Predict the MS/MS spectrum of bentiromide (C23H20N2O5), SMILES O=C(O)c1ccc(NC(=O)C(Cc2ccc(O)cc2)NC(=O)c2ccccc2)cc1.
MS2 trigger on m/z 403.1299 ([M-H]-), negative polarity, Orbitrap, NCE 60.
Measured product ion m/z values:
92.050:100 136.040:20 160.040:10 116.050:8 145.029:5
